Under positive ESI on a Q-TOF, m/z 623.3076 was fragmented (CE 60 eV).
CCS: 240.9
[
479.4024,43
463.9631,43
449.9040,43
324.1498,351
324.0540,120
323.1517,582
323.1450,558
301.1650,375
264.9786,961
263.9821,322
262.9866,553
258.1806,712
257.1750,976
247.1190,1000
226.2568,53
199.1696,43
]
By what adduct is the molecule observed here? [2M+Na]+. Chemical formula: C16H20N4O2. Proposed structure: O=C(OC1CCC1)N1CCC(c2nnc3ccccn23)CC1.
